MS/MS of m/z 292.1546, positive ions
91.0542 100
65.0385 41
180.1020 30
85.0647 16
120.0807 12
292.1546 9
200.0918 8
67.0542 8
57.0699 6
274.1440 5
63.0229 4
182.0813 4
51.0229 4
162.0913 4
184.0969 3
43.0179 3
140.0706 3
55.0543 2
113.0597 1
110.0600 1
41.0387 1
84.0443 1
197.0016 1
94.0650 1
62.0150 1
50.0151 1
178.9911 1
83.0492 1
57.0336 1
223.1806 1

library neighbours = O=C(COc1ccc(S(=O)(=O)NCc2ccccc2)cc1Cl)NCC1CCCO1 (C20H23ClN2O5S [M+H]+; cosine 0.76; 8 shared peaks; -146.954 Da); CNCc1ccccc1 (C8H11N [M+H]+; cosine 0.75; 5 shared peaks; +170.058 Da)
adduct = [M+H]+
neutral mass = 291.1471
formula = C16H21NO4
smiles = O=C(O)CCN(Cc1ccccc1)C(=O)C1CCOCC1
instrument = Orbitrap ID-X, MSn scans merged into one pseudo-MS2
collision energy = stepped or merged NCE 20/30/40/60
